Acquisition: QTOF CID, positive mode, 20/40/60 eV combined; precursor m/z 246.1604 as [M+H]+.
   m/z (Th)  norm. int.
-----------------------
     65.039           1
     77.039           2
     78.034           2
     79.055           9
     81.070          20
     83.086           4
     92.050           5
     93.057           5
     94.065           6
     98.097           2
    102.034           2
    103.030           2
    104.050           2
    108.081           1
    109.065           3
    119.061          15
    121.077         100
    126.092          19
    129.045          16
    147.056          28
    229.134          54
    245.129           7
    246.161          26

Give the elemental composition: C14H19N3O
Give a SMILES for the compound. NC1CCCC(C(=O)N2CCc3ccncc32)C1
Assigned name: 3-{1H,2H,3H-pyrrolo[2,3-c]pyridine-1-carbonyl}cyclohexan-1-amine
